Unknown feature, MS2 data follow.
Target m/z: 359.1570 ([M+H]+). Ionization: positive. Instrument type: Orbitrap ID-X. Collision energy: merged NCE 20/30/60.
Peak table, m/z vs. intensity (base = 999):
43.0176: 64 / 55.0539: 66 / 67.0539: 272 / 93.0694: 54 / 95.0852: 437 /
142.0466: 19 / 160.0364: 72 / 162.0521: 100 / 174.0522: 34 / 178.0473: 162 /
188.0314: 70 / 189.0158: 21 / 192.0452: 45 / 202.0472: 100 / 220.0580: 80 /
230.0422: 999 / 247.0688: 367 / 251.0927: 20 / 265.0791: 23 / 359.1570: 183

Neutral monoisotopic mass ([M+H]+): 359.1570 - 1.0073 = 358.1497 Da
Of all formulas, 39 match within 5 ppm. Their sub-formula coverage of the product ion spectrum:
C15H26N4O2S2 0.0 ppm, 87%
C17H21F3N2O3 -2.0 ppm, 99%
C12H27N2O8P -2.2 ppm, 90%
C12H27FN4O3S2 -3.2 ppm, 91%
C10H21F3N8OS -3.9 ppm, 90%
Note: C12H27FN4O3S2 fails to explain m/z 162.0521, but C17H21F3N2O3 accounts for it as C7H7F3N+.
Best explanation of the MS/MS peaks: C17H21F3N2O3 (-2.0 ppm, RDBE 7).
Fragment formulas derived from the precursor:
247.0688 C10H10F3N2O2+, loss of C7H12O
230.0422 C10H7F3NO2+, loss of C7H15NO
202.0472 C9H7F3NO+, loss of C8H15NO2
188.0314 C8H5F3NO+, loss of C9H17NO2
162.0521 C7H7F3N+, loss of C10H15NO3
160.0364 C7H5F3N+, loss of C10H17NO3
95.0852 C7H11+, loss of C10H11F3N2O3
67.0539 C5H7+, loss of C12H15F3N2O3
55.0539 C4H7+, loss of C13H15F3N2O3
Explained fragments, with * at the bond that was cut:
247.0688 *NC(=O)c1cc(NC(C)=O)cc(C(F)(F)F)c1
230.0422 *C(=O)c1cc(NC(C)=O)cc(C(F)(F)F)c1
202.0472 *c1cc(NC(C)=O)cc(C(F)(F)F)c1
162.0521 *Nc1cc(*)cc(C(F)(F)F)c1
Result: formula C17H21F3N2O3, SMILES CC(=O)Nc1cc(C(=O)NC2CCC(CO)CC2)cc(C(F)(F)F)c1
